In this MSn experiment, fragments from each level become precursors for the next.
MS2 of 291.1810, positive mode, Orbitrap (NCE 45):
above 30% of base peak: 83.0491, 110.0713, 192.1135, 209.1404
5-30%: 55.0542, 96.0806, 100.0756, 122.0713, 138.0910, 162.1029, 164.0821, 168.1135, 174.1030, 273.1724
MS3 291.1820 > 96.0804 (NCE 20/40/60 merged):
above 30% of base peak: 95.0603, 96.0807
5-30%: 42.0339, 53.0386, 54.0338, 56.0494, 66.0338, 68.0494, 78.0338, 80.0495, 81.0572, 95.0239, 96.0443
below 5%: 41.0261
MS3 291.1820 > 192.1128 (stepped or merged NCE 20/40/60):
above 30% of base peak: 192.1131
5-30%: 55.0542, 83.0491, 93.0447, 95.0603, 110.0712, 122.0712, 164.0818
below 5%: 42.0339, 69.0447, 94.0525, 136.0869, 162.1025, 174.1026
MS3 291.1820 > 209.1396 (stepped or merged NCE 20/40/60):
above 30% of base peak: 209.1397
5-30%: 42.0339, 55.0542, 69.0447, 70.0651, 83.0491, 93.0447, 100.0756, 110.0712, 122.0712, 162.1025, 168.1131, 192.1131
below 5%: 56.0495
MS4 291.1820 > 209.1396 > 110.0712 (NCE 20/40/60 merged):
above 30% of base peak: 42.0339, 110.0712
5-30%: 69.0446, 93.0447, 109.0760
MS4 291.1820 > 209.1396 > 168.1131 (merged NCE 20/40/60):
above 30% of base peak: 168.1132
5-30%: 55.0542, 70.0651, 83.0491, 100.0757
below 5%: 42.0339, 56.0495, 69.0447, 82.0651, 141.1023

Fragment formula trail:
C15H23N4O2+ -(C9H13N3O2)-> C6H10N+
C15H23N4O2+ -(C5H9NO)-> C10H14N3O+
C15H23N4O2+ -(C5H6O)-> C10H17N4O+ -(C5H9NO)-> C5H8N3+
C15H23N4O2+ -(C5H6O)-> C10H17N4O+ -(C2H3N)-> C8H14N3O+
Adduct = [M+H]+
Formula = C15H22N4O2
Smiles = Cc1nccc(NC2COCCC2NC(=O)C2CC2C)n1
